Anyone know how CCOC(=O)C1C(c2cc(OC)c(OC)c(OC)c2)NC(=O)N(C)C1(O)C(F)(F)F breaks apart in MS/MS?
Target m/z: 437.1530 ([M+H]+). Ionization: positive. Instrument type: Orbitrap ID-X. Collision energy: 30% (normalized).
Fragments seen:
strong (>30%): 196.0966 [C10H14NO3+] 221.0807 [C12H13O4+] 222.0759 [C11H12NO4+]
medium (5-30%): 75.0552 [C2H7N2O+] 128.0318 [C3H5F3NO+] 140.0318 [C4H5F3NO+] 253.1180 [C12H17N2O4+] 291.0838 [C13H14F3O4+] 317.0632 [C14H12F3O5+]
weak (<5%): 110.0212 [C3H3F3N+] 167.0703 [C9H11O3+] 212.0528 [C7H9F3NO3+] 225.1121 [C12H17O4+] 252.0989 273.0735 [C13H12F3O3+] 276.0598 363.1037 [C16H18F3O6+]
